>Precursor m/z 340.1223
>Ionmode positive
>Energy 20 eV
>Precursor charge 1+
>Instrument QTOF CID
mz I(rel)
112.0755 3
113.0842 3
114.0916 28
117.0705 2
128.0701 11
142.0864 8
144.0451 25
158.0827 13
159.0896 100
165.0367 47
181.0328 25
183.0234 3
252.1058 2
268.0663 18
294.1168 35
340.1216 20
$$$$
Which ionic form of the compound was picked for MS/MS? [M+H]+
Neutral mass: 339.1140
Formula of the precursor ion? C16H22NO5S+
Identify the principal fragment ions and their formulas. 294.1168 C15H20NO3S+, 165.0367 C9H9OS+, 159.0896 C7H13NO3+
Can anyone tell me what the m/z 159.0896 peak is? C7H13NO3+
Determine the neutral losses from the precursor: CH2O2 (formic acid (or H2O + CO)) to 294.1168
Based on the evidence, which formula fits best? C16H21NO5S
Q: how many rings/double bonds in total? 7
List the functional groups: carboxylic acid, sulfonamide, benzene ring, morpholine
Report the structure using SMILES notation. CC1(C)CN(S(=O)(=O)c2ccc(C3CC3)cc2)C(C(=O)O)CO1
